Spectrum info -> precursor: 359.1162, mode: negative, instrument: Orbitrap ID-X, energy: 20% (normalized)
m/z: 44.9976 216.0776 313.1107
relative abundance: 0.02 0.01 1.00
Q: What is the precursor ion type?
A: [M+HCOO]-
Q: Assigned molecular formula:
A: C16H15FN4O2
Q: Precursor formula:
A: C17H16FN4O4-
Q: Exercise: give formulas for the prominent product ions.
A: 313.1107 C16H14FN4O2-
Q: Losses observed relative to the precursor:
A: CH2O2 (formic acid from the adduct) to 313.1107
Q: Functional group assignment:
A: amide; lactam; pyridine; aryl fluoride
Q: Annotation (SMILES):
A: O=C(NCc1cncc(N2CCCC2=O)c1)c1cncc(F)c1
